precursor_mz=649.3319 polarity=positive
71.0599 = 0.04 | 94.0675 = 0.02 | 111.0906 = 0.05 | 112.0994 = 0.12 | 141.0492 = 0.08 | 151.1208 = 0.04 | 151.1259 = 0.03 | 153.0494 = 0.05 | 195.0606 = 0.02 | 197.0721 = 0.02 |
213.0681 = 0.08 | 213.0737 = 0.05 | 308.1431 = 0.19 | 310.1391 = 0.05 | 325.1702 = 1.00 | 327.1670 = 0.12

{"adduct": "[2M+H]+", "formula": "C15H24N4O2S", "fragments": "213.0681 C9H13N2O2S+; 153.0494 C7H9N2S+; 141.0492 C6H9N2S+; 112.0994 C6H12N2+; 111.0906 C6H11N2+", "smiles": "Cn1cc(S(=O)(=O)N2CC3CCC3(N)C2)c(C2CCCC2)n1", "instrument": "Bruker timsTOF Pro 2", "collision_energy": "stepped 20/40/60 eV", "ccs": "262.7"}
